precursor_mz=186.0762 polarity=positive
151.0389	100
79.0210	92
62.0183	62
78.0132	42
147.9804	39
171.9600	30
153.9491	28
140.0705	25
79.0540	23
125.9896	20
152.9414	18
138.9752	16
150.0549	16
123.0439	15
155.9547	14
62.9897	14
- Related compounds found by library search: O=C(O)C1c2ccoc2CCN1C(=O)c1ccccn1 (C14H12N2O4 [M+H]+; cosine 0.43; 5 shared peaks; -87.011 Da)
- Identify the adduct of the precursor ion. [M+H]+
- exact_mass_neutral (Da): 185.0688
- Best-fit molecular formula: C8H11NO4
- Fragment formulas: 151.0389 C8H7O3+; 150.0549 C8H8NO2+; 140.0705 C7H10NO2+; 123.0439 C7H7O2+; 79.0540 C6H7+
- Which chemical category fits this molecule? Organic acids and derivatives > Carboxylic acids and derivatives > Amino acids, peptides, and analogues
- Candidate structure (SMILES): NC1(C(=O)O)CCC2C(C(=O)O)C21
- What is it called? Eglumegad
- Instrument: Orbitrap ID-X
- Which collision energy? 20% (normalized)
